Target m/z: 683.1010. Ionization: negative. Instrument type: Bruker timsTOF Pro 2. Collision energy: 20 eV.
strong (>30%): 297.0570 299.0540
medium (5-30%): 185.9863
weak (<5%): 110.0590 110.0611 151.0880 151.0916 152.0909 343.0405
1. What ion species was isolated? [2M-H]-
2. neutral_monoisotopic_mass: 342.0538
3. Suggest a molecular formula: C15H16Cl2N2O3
4. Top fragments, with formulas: 297.0570 C14H15Cl2N2O-
5. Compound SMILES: Cc1noc(C)c1CN(C)C(C(=O)O)c1ccc(Cl)cc1Cl
